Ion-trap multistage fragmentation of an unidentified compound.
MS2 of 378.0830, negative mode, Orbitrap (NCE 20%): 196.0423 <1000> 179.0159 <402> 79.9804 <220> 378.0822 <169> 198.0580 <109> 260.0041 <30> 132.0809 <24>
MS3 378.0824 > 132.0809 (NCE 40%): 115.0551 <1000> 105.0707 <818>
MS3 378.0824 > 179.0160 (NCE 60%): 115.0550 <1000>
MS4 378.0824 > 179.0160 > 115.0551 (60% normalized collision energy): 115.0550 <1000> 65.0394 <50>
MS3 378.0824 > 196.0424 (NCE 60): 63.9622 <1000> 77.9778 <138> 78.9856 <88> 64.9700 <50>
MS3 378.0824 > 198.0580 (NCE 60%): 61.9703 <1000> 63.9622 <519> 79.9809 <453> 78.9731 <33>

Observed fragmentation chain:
C18H20NO4S2- -(C9H10O4S2)-> C9H10N-
C18H20NO4S2- -(C9H13NO2S)-> C9H7O2S- -(O2S)-> C9H7-
C18H20NO4S2- -(C9H10O2S)-> C9H10NO2S-
C18H20NO4S2- -(C9H8O2S)-> C9H12NO2S-
{"adduct": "[M-H]-", "formula": "C18H21NO4S2", "smiles": "c1ccc2c(c1)CS(=O)(=O)CC2NS(=O)(=O)CCc1ccc(C)cc1"}
